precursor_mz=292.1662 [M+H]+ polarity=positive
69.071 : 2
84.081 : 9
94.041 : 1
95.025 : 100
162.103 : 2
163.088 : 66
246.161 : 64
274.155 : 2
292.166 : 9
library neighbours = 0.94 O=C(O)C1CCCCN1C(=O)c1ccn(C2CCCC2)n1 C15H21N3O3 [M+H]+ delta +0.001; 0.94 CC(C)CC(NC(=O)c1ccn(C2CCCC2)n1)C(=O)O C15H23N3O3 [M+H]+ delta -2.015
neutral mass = 291.1583
formula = C15H21N3O3
smiles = O=C(NC1(C(=O)O)CCCC1)c1ccn(C2CCCC2)n1
instrument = Bruker timsTOF Pro 2
collision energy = 20/40/60 eV combined
ccs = 170.1
